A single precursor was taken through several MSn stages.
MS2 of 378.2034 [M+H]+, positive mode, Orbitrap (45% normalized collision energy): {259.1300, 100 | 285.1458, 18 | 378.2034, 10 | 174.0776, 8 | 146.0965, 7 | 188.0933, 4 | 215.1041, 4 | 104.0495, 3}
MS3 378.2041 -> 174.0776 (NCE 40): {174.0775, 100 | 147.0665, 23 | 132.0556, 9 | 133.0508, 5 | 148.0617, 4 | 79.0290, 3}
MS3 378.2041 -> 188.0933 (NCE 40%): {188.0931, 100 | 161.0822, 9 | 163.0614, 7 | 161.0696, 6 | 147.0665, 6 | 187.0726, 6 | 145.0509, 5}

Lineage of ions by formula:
C20H24N7O+ -(C12H16N2O)-> C8H8N5+
C20H24N7O+ -(C11H14N2O)-> C9H10N5+
Question: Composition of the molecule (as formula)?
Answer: C20H23N7O
Question: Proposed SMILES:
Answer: c1ccc(N2CCN(c3nc(N4CCOCC4)c4nccnc4n3)CC2)cc1
Question: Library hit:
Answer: 4-[2-(4-phenylpiperazinyl)pteridin-4-yl]morpholine
